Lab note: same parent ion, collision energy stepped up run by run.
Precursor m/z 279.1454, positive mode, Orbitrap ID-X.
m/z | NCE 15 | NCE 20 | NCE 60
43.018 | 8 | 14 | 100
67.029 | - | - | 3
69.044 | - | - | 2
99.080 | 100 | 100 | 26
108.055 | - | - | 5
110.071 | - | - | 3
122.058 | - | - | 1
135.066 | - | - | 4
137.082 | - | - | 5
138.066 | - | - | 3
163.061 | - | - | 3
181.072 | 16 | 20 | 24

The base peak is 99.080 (C6H11O+) when the collision energy is low and 43.018 (C2H3O+) when it is high.
1. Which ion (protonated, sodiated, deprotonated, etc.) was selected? [M+H]+
2. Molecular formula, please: C13H18N4O3
3. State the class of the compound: Organoheterocyclic compounds > Imidazopyrimidines
4. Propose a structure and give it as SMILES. CC(=O)CCCCOc1nc(=O)n(C)c2ncn(C)c12
